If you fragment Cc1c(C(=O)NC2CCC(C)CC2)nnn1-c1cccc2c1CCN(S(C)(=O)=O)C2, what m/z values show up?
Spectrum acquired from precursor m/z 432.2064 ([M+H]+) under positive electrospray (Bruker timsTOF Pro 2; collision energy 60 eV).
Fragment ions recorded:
129.0701/10
143.0739/21
144.0814/96
156.0801/32
157.0876/27
158.0954/36
168.0778/10
169.0806/13
171.0928/18
183.0924/26 <C12H11N2+>
184.0802/100 <C9H14NOS+>
185.0984/41
201.1029/14
211.0883/22
213.1022/11
228.1139/12 <C13H14N3O+>
251.0857/9
